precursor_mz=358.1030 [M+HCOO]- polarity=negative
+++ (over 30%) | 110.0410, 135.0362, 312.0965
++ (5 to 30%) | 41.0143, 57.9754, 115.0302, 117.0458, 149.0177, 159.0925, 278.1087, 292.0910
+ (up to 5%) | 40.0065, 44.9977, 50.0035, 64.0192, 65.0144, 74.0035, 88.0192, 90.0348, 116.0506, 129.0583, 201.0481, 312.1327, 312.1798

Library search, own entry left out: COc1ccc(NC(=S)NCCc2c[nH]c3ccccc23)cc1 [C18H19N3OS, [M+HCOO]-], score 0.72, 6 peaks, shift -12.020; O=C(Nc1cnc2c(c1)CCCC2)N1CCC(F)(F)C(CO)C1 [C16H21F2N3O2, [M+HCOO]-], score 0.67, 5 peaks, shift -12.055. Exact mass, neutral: 313.1049. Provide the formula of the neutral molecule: C17H16FN3S. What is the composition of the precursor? C18H17FN3O2S-. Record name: 1-(2-fluorophenyl)-3-[2-(1H-indol-3-yl)ethyl]thiourea. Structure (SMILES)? Fc1ccccc1NC(=S)NCCc1c[nH]c2ccccc12. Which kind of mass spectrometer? Orbitrap ID-X, MSn scans merged into one pseudo-MS2. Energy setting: merged NCE 15/20/40/60.
